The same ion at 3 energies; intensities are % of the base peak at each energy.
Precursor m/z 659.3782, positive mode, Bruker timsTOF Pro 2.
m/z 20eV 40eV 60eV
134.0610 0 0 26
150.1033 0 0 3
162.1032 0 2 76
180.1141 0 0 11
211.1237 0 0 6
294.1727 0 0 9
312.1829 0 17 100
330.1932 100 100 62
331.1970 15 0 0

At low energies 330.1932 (C17H24N5O2+) dominates the spectrum; 312.1829 (C17H22N5O+) does so at high energies.
ADDUCT	[2M+H]+
FRAGMENTS	330.1932 C17H24N5O2+; 312.1829 C17H22N5O+; 180.1141 C9H14N3O+; 162.1032 C9H12N3+; 134.0610 C8H8NO+
FORMULA	C17H23N5O2
SMILES	CCc1cncc(C(=O)NCC2CC(c3nncn3C)CC2O)c1
NAME	5-ethyl-N-{[(1R,2R,4S)-2-hydroxy-4-(4-methyl-4H-1,2,4-triazol-3-yl)cyclopentyl]methyl}pyridine-3-carboxamide
